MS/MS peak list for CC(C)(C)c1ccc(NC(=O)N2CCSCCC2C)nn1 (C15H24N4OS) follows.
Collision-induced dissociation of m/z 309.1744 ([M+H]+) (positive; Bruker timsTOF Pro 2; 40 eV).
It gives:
104.017 9 C3H6NOS+
115.058 6 C6H11S+
116.017 3 C4H6NOS+
132.084 13 C6H14NS+
163.075 8 C8H9N3O+
178.098 100 C9H12N3O+
Ion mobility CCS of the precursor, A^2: 180.6
